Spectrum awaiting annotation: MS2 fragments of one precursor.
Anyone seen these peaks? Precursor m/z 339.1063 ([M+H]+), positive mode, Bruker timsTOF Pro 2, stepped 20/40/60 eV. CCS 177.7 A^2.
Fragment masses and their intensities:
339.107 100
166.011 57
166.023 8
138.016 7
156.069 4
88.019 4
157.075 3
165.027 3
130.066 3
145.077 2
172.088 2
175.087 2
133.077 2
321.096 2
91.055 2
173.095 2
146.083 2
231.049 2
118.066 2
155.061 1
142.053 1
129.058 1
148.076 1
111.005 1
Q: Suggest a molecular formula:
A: C18H12F2N4O
Q: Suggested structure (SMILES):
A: c1cnn(-c2ccccc2C)c1NC(=O)c1c(F)cc(C#N)cc1F
